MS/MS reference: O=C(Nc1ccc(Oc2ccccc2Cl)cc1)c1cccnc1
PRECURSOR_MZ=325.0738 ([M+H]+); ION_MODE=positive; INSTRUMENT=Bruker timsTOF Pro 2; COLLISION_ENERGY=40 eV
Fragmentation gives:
78.0342 14
79.0424 61
80.0496 33
95.0368 9
106.0293 25
121.0405 12
169.0768 14
197.0721 100
219.0454 14
325.0754 60
